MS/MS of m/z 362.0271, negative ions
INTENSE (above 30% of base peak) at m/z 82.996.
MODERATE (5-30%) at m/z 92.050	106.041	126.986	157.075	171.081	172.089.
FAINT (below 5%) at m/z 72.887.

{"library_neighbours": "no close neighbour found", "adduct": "[M-H]-", "candidate_formulas": "C13H15FNO6PS (+0.6 ppm), C15H13N3O4S2 (-1.0 ppm), C15H16ClF2NOS2 (+3.8 ppm), C10H9Cl2F2N9 (+4.9 ppm), C11H9N9O2S2 (+6.4 ppm); 139 CHNOPSFCl formulas within 10 ppm", "formula": "C15H13N3O4S2", "smiles": "Cc1cc(NS(=O)(=O)c2ccc(C(=O)O)s2)nn1-c1ccccc1", "instrument": "Bruker timsTOF Pro 2", "collision_energy": "60 eV", "ccs": "246.3"}
